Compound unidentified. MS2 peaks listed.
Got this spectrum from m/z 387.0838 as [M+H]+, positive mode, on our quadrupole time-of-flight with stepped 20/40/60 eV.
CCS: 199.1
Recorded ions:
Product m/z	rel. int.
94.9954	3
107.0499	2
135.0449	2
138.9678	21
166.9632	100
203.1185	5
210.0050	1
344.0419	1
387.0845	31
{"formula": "C19H18N2O3S2", "smiles": "O=C(O)c1ccc(CN2CCN(C(=O)c3cc4sccc4s3)CC2)cc1"}
